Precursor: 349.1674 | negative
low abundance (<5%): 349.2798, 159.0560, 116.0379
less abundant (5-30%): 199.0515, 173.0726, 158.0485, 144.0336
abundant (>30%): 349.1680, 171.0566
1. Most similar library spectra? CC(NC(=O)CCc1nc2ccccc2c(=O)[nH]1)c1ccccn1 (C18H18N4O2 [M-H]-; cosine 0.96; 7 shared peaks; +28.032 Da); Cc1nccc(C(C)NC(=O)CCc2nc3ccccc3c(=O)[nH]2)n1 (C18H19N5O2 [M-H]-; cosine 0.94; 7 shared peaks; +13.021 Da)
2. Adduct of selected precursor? [M-H]-
3. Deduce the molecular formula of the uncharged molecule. C20H22N4O2
4. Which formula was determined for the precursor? C20H21N4O2-
5. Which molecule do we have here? 3-(4-oxo-3,4-dihydroquinazolin-2-yl)-N-[1-(pyridin-2-yl)butyl]propanamide
6. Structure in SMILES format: CCCC(NC(=O)CCc1nc2ccccc2c(=O)[nH]1)c1ccccn1
7. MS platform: Bruker timsTOF Pro 2
8. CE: stepped 20/40/60 eV
9. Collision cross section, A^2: 186.3
